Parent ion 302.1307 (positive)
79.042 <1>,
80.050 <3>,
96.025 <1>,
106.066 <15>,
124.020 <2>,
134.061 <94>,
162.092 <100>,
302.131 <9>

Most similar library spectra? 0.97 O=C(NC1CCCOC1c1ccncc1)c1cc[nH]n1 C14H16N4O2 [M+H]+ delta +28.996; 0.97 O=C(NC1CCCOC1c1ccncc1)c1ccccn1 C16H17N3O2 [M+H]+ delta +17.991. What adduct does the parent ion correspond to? [M+H]+. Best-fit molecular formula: C16H16FN3O2. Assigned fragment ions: 162.092 C10H12NO+, 134.061 C8H8NO+, 106.066 C7H8N+, 80.050 C5H6N+. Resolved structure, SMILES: O=C(NC1CCCOC1c1ccncc1)c1ccncc1F. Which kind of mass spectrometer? Bruker timsTOF Pro 2. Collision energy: 20/40/60 eV combined. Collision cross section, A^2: 170.6.
